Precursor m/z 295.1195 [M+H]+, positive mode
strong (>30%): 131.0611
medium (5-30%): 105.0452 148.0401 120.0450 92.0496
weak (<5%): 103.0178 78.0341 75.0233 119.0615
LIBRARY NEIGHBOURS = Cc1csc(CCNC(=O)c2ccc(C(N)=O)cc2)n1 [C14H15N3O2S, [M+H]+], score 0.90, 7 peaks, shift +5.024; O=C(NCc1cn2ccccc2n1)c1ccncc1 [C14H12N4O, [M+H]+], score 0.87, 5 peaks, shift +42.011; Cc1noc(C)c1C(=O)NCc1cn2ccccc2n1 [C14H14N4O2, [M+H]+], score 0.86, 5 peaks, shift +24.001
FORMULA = C16H14N4O2
FRAGMENTS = 148.0401 C8H6NO2+, 131.0611 C8H7N2+, 120.0450 C7H6NO+, 103.0178 C7H3O+, 92.0496 C6H6N+
SMILES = NC(=O)c1cccc(C(=O)NCc2cn3ccccc3n2)c1
INSTRUMENT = Bruker timsTOF Pro 2
COLLISION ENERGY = 40 eV
CCS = 173.9
